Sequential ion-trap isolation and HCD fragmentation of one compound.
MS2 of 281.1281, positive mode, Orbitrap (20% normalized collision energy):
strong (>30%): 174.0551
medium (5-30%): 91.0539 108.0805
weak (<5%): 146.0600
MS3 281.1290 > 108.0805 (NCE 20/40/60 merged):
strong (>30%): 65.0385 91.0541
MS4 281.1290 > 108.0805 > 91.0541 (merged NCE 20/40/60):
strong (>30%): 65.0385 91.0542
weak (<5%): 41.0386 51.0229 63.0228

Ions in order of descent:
C17H17N2O2+ -(C10H7NO2)-> C7H10N+ -(H3N)-> C7H7+
1. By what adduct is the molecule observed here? [M+H]+
2. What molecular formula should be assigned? C17H16N2O2
3. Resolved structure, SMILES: O=C(O)C(NCc1ccccc1)c1c[nH]c2ccccc12
